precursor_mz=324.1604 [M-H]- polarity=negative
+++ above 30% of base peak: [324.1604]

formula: C20H23NO3
instrument: Orbitrap ID-X
collision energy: NCE 20
